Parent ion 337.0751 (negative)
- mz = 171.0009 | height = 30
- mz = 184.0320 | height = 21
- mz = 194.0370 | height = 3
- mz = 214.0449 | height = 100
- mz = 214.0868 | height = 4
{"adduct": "[M-H]-", "neutral_mass": "338.0833", "candidate_formulas": "C11H19ClN4O4S (+2.4 ppm), C16H16ClFN2O3 (-2.9 ppm), C13H10N10S (+3.9 ppm), C18H20Cl2O2 (-4.9 ppm); 100 CHNOPSFCl formulas within 10 ppm", "formula": "C16H16ClFN2O3", "fragments": "214.0449 C10H10ClFNO-, 194.0370 C10H9ClNO-, 184.0320 C9H8ClFN-", "groups": "urea; benzene ring; morpholine; furan; aryl fluoride; aryl chloride", "smiles": "O=C(NCc1ccco1)N1CCOC(c2ccc(F)c(Cl)c2)C1", "instrument": "Bruker timsTOF Pro 2", "collision_energy": "20 eV", "ccs": "180.0"}
